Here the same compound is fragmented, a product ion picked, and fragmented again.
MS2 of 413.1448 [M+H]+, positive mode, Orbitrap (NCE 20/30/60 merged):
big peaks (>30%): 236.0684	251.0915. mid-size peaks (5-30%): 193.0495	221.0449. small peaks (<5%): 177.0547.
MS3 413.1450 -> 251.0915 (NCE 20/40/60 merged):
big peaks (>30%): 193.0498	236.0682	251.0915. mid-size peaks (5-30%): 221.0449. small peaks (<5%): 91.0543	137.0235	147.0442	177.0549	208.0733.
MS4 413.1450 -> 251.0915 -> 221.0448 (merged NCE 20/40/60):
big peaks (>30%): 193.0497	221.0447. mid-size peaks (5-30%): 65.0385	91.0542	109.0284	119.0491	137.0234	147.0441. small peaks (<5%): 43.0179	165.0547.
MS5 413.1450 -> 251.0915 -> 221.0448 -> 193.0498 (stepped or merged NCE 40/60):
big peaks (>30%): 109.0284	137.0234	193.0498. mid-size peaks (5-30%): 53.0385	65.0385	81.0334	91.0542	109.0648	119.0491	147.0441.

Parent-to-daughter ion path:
C19H25O10+ -(C6H10O5)-> C13H15O5+ -(C2H6)-> C11H9O5+ -(CO)-> C10H9O4+
Q: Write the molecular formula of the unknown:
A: C19H24O10
Q: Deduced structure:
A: COc1cc(C)c2c(OC)c(C)c(=O)oc2c1OC1OC(CO)C(O)C(O)C1O
